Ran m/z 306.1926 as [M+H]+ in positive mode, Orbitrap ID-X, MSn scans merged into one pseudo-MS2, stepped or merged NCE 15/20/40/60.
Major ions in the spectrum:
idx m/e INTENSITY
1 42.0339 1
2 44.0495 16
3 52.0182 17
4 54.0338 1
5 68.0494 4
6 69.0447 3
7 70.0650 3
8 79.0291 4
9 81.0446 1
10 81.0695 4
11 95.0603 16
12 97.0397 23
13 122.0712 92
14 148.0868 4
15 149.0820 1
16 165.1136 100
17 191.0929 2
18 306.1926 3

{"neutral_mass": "305.1852", "formula": "C15H23N5O2", "fragments": "165.1136 C8H13N4+, 122.0712 C6H8N3+, 97.0397 C4H5N2O+, 52.0182 C3H2N+, 44.0495 C2H6N+", "smiles": "O=C(NC1CCC(O)CC1)N1CCN(c2cnccn2)CC1"}
